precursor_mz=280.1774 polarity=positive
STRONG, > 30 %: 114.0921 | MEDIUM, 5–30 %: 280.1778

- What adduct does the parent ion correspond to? [M+H]+
- What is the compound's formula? C13H21N5O2
- Determine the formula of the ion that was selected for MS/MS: C13H22N5O2+
- Write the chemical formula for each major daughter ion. 114.0921 C6H12NO+
- Can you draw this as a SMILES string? CCN1CCOCC1C(=O)NCCNc1cnccn1
- Instrument: Bruker timsTOF Pro 2
- CE: 20 eV
- Collision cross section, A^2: 165.8
